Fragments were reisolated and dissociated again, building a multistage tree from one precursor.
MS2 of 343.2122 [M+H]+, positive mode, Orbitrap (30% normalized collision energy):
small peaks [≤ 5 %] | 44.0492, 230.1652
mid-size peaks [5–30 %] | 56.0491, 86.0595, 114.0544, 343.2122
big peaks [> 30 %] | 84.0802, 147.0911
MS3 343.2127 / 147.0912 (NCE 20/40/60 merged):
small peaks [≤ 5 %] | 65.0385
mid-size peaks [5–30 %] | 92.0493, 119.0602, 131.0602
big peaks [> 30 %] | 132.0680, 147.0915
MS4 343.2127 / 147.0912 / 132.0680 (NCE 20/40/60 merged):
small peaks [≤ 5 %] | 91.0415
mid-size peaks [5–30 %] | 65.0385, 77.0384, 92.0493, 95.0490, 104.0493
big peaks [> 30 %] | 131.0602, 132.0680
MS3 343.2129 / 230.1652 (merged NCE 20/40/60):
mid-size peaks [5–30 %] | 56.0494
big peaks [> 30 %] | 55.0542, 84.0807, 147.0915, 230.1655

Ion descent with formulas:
C19H27N4O2+, minus C10H16N2O2 gives C9H11N2+, minus CH3 gives C8H8N2+
C19H27N4O2+, minus C5H7NO2 gives C14H20N3+
Question: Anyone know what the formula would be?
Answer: C19H26N4O2
Question: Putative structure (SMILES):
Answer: CCc1nc2ccccc2n1C1CCN(C(=O)C(C)NC(C)=O)CC1
